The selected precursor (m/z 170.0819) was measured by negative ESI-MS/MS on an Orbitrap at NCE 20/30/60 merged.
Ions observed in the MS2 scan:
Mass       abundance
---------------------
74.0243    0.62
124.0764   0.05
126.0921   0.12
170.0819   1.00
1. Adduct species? [M-H]-
2. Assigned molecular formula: C8H13NO3
3. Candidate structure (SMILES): O=C(O)CNC(=O)C1CCCC1
